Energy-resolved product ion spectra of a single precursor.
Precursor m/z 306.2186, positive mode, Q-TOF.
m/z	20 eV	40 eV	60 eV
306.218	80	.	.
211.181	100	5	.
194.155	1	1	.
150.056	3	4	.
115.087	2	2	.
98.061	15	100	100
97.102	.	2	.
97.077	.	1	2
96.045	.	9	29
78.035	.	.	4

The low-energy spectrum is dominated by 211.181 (C12H23N2O+), the high-energy spectrum by 98.061 (C5H8NO+).
ADDUCT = [M+H]+
FORMULA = C17H27N3O2
SMILES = O=C(CCn1ccccc1=O)NCCNC1CCCCCC1
NAME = N-[2-(cycloheptylamino)ethyl]-3-(2-oxo-1,2-dihydropyridin-1-yl)propanamide
